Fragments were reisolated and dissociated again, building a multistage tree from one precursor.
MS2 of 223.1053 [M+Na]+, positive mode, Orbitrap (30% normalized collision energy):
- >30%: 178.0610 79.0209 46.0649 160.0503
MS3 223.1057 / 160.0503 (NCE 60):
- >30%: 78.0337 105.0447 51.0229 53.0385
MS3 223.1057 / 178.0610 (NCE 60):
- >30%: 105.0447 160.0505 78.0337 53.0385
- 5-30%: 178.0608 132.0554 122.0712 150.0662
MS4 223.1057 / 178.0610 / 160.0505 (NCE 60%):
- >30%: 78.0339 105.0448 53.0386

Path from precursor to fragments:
C9H16N2NaO3+, minus CH5N2 gives C8H11NaO3+, minus H2O gives C8H9NaO2+
formula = C9H16N2O3
smiles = CN(C)C(=O)N1CCC(C(=O)O)CC1
